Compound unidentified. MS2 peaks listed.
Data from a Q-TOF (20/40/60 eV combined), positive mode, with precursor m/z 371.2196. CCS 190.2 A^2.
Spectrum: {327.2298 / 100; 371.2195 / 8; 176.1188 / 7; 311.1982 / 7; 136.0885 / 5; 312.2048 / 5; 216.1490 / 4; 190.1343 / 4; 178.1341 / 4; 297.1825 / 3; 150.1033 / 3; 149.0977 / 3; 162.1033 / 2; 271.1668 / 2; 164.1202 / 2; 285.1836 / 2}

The [M+H]+ assignment implies a neutral mass of 371.2196 - 1.0073 = 370.2123 Da.
Formula: C19H26N6O2, +1.6 ppm, RDBE 10 (one of 51 candidates at 10 ppm).
Top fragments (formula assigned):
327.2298 C18H27N6+, loss of carbon dioxide (CO2)
311.1982 C17H23N6+, loss of C2H4O2
216.1490 C13H18N3+, loss of C6H9N3O2
176.1188 C10H14N3+, loss of C9H13N3O2
136.0885 C7H10N3+, loss of C12H17N3O2
Parts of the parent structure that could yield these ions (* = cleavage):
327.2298 *c1nc(N2CCC(c3nncn3C3CC3)CC2)cc(C(C)(C)C)n1
216.1490 *c1nc(N2CCC(*)CC2)cc(C(C)(C)C)n1
176.1188 *CCC(CC*)c1nncn1C1CC1
Structure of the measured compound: 4-tert-butyl-6-[4-(4-cyclopropyl-4H-1,2,4-triazol-3-yl)piperidin-1-yl]pyrimidine-2-carboxylic acid, C19H26N6O2, c1(N2CCC(c3nncn3C3CC3)CC2)cc(C(C)(C)C)nc(C(=O)O)n1.
